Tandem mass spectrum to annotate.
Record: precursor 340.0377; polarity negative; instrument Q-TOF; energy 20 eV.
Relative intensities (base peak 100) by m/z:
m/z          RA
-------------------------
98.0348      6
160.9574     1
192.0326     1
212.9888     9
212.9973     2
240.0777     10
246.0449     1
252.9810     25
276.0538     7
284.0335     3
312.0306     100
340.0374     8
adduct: [M-H]-
formula: C13H13Cl2N5O2
smiles: O=C(Cn1cnnn1)NC1CCCOc2c1ccc(Cl)c2Cl
